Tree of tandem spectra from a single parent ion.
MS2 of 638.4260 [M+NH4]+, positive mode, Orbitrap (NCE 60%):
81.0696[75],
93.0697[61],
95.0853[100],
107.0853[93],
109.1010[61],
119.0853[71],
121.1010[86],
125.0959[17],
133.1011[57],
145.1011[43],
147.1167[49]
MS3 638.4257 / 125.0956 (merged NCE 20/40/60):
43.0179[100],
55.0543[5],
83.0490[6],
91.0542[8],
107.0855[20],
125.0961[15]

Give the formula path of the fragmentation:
C35H60NO9+, minus C27H47NO8 gives C8H13O+
Neutral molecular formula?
C35H56O9
Can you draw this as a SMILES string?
C=C(C)C(O)CCC(C)(O)C1(O)CCC2(C)C1C(OC(C)=O)CC1C3(C)CCC(OC(=O)CC(=O)O)C(C)(C)C3CCC12C
